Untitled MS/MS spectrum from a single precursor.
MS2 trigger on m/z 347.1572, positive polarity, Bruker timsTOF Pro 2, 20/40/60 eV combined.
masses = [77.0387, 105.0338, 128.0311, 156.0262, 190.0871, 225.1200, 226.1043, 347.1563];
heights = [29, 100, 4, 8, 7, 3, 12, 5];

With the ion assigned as [M+H]+, the free molecule has mass 347.1572 - 1.0073 = 346.1499.
Mass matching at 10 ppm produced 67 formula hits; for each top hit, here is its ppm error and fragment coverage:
C12H20F2N8S -0.1 ppm, 100%
C14H18N8O3 -0.8 ppm, 100%
C16H21F3N2O3 -1.5 ppm, 100%
C19H20F2N2O2 +1.8 ppm, 100%
C11H19FN8O4 -4.1 ppm, 100%
C19H20F2N2O2 or C14H18N8O3? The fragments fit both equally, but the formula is C19H20F2N2O2 (+1.8 ppm, RDBE 10).
Can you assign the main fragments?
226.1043 C12H14F2NO+, loss of C7H7NO
190.0871 C11H12NO2+, loss of C8H9F2N
156.0262 C7H4F2NO+, loss of C12H17NO
128.0311 C6H4F2N+, loss of C13H17NO2
105.0338 C7H5O+, loss of C12H16F2N2O; benzoyl
77.0387 C6H5+, loss of C13H16F2N2O2; phenyl
Fragmentation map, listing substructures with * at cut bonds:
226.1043 *CCCC(=O)N(CC)c1ccc(F)c(F)c1
190.0871 *C(=O)CCCNC(=O)c1ccccc1
156.0262 *C(=O)N(*)c1ccc(F)c(F)c1
128.0311 *N(*)c1ccc(F)c(F)c1
Assigned: N-(3,4-difluorophenyl)-N-ethyl-4-(phenylformamido)butanamide / C19H20F2N2O2 / c1(F)cc(N(CC)C(=O)CCCNC(=O)c2ccccc2)ccc1F
